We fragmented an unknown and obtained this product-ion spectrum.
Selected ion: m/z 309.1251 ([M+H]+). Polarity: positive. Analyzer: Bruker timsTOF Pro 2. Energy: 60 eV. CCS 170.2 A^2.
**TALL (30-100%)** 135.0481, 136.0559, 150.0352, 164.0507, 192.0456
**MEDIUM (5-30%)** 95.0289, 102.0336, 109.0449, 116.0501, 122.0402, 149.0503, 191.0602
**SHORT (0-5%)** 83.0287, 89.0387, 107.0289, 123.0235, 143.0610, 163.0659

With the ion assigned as [M+H]+, the free molecule has mass 309.1251 - 1.0073 = 308.1178.
Tolerance 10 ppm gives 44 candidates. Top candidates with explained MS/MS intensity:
C15H17FN2O4 +1.9 ppm, 98%
C9H21N6O2PS -2.0 ppm, 96%
C10H20N4O5S +7.7 ppm, 94%
Coverage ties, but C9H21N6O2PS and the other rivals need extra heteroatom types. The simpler C15H17FN2O4 is right (+1.9 ppm; RDBE 8).
Peak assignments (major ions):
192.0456 C10H7FNO2+, loss of C5H11NO2
164.0507 C9H7FNO+, loss of C6H11NO3
150.0352 C8H5FNO+, loss of C7H13NO3
149.0503 C8H6FN2+, loss of C7H12O4
136.0559 C8H7FN+, loss of C7H11NO4
135.0481 C8H6FN+, loss of C7H12NO4
122.0402 C7H5FN+, loss of C8H13NO4
109.0449 C7H6F+, loss of C8H12N2O4; fluorobenzyl
95.0289 C6H4F+, loss of C9H14N2O4
Conclusion: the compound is O=C1CCc2cc(C(=O)NC3(CO)CCOC3)c(F)cc2N1, formula C15H17FN2O4.
